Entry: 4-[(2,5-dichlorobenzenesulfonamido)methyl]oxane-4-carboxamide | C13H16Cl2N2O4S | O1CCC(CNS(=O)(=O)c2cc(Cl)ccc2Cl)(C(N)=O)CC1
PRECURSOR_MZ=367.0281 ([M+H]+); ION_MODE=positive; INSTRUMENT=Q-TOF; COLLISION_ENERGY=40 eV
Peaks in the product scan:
peaks = {97.0656: 1.000, 82.0657: 0.779, 208.9229: 0.535, 144.9616: 0.418, 291.9962: 0.375}
CCS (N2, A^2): 178.8
